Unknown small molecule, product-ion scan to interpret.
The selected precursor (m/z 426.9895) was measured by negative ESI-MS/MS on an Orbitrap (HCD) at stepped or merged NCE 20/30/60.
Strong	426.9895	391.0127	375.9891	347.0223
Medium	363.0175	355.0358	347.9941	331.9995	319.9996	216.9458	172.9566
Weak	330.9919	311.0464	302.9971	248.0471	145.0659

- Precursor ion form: [M-H]-
- What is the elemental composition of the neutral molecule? C19H15Cl3O5
- What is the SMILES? CC=C(C)c1c(Cl)c(O)c(C)c2c1Oc1c(Cl)c(O)c(Cl)c(C)c1C(=O)O2
- Known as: Ustin
